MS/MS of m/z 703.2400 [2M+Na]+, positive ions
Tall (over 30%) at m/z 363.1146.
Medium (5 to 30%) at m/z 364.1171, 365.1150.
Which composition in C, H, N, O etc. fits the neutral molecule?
C16H21FN2O3S
Instrument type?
Bruker timsTOF Pro 2
Energy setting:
40 eV
CCS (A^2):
250.0
